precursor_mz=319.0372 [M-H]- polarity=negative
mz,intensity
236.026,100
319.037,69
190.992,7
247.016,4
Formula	C12H11F3N2O3S
Precursor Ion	C12H10F3N2O3S-
Fragments	247.016 C9H6F3N2OS-, 236.026 C10H8N2O3S-, 190.992 C8H3N2O2S-
Groups	amide, methoxy, benzene ring, thiazole, trifluoromethyl
Smiles	COCC(=O)Nc1nc2ccc(OCC(F)(F)F)cc2s1
Name	2-methoxy-N-[6-(2,2,2-trifluoroethoxy)-1,3-benzothiazol-2-yl]acetamide
Instrument	Bruker timsTOF Pro 2
Collision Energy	20 eV
Ccs	169.8
